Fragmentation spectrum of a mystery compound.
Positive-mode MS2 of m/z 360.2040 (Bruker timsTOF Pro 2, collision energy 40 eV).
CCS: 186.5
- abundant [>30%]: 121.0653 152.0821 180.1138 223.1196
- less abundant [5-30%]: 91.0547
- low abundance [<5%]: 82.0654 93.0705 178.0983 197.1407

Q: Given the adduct [M+H]+, what is the neutral mass? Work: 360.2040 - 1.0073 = 359.1967 Da.
The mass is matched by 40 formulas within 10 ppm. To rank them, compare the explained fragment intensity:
C15H26FN5O4 -0.4 ppm, 100%
C16H30N3O4P -1.9 ppm, 100%
C18H25N5O3 +2.7 ppm, 100%
C17H29NO7 +6.5 ppm, 100%
Tie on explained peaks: C18H25N5O3 vs C17H29NO7. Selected C18H25N5O3 at +2.7 ppm, RDBE 9.
The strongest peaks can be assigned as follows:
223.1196 C10H15N4O2+, loss of C8H11NO
180.1138 C9H14N3O+, loss of C9H12N2O2
152.0821 C7H10N3O+, loss of C11H16N2O2
121.0653 C8H9O+, loss of C10H17N5O2
91.0547 C7H7+, loss of C11H19N5O3; benzyl/tropylium
The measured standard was 1-[(2-methoxyphenyl)methyl]-3-(3-{3-oxo-2H,3H,5H,6H,7H,8H-[1,2,4]triazolo[4,3-a]pyridin-2-yl}propyl)urea (C18H25N5O3), SMILES COc1ccccc1CNC(=O)NCCCn1nc2n(c1=O)CCCC2.
